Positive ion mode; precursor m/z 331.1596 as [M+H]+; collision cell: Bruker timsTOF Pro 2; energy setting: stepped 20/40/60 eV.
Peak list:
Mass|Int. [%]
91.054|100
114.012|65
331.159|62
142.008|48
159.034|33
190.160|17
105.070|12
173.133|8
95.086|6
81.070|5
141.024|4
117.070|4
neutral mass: 330.1514
precursor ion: C17H23N4OS+
diagnostic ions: 91.054 = benzyl/tropylium
formula: C17H22N4OS
rdbe: 9
groups: amide, thioether, benzene ring
smiles: O=C(CSc1nnc[nH]1)NC1CCCCC1Cc1ccccc1
name: N-(2-benzylcyclohexyl)-2-(4H-1,2,4-triazol-3-ylsulfanyl)acetamide
